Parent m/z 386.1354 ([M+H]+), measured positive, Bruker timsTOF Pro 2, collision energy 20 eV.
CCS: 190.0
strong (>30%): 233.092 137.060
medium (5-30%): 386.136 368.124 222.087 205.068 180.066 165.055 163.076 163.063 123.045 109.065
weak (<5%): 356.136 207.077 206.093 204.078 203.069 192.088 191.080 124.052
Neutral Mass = 385.1274
Precursor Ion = C19H20N3O6+
Fragments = 368.124 C19H18N3O5+, 222.087 C10H12N3O3+, 180.066 C9H10NO3+, 165.055 C9H9O3+, 163.063 C9H9NO2+, 137.060 C8H9O2+, 123.045 C7H7O2+, 109.065 C7H9O+
Neutral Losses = H2O (water) to 368.124
Formula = C19H19N3O6
Rdbe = 12
Groups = amide, methoxy, benzene ring
Smiles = COc1ccc(OCC(=O)Nc2nonc2-c2ccc(OC)c(OC)c2)cc1
